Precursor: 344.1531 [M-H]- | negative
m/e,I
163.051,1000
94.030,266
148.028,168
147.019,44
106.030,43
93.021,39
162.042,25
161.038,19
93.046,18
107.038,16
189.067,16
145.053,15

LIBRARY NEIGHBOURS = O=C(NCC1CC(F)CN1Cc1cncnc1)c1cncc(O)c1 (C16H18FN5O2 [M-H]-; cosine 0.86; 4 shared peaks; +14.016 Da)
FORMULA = C17H20FN5O2
SMILES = CN(CC1CC(F)CN1Cc1cncnc1)C(=O)c1cncc(O)c1
INSTRUMENT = Bruker timsTOF Pro 2
COLLISION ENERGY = 60 eV
CCS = 179.7
